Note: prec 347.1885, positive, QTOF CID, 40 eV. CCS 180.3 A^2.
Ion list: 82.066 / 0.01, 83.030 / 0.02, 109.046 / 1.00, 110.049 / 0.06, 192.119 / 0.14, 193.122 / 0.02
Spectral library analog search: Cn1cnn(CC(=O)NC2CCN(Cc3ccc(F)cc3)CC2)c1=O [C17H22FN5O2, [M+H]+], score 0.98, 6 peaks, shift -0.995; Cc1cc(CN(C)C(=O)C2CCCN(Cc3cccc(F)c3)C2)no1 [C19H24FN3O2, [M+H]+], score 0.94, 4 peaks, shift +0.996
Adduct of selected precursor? [M+H]+
Mass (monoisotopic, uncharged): 346.1805
Q: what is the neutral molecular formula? C18H23FN4O2
Interpreted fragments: 192.119 C12H15FN+; 109.046 C7H6F+
Identify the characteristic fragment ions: 109.046 = fluorobenzyl
SMILES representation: O=C(NCc1cc(C)no1)NC1CCN(Cc2ccc(F)cc2)CC1
